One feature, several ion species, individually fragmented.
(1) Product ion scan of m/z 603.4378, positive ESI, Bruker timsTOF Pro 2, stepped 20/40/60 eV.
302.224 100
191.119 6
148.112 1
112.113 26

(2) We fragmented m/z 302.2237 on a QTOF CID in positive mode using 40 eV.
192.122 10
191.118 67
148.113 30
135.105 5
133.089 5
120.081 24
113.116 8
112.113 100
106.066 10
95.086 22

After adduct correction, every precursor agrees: 301.2153 from 603.4378 as [2M+H]+; 301.2164 from 302.2237 as [M+H]+.
Question: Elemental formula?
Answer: C18H27N3O
Question: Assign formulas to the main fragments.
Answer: from the [M+H]+ precursor, 191.118 C11H15N2O+; 148.113 C10H14N+; 120.081 C8H10N+; 112.113 C7H14N+; 95.086 C7H11+
Question: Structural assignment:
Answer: C1CCC2CN(C(=O)NCC(c3cccnc3)C(C)C)CC12
